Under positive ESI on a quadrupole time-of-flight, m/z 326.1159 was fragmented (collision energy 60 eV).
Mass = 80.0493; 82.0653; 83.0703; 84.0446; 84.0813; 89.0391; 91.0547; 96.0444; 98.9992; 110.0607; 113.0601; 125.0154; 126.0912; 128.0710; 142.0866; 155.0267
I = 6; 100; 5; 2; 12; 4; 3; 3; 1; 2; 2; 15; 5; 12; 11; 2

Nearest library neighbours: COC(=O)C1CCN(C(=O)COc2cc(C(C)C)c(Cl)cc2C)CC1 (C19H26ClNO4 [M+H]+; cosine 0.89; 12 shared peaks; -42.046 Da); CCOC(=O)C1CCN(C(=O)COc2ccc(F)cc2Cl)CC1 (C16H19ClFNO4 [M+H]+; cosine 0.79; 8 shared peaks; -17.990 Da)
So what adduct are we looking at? [M+H]+
Candidate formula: C16H20ClNO4
Formula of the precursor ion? C16H21ClNO4+
Annotate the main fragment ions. 142.0866 C7H12NO2+; 128.0710 C6H10NO2+; 125.0154 C7H6Cl+; 84.0813 C5H10N+; 82.0653 C5H8N+
Structure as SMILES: COC(=O)C1CCN(C(=O)COc2c(C)cccc2Cl)CC1
Name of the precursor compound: methyl 1-[2-(2-chloro-6-methylphenoxy)acetyl]piperidine-4-carboxylate
